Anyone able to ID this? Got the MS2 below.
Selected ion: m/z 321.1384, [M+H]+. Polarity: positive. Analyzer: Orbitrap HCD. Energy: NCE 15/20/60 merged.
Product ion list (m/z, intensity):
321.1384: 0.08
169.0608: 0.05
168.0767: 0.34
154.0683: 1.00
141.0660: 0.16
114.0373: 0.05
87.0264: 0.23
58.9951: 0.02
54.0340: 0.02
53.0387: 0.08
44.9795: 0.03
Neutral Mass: 320.1307
Precursor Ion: C15H21N4O2S+
Formula: C15H20N4O2S
Rdbe: 8
Smiles: Cc1nc(C(=O)NC(C)(C)c2nc(C)c(C)s2)c(=O)[nH]c1C
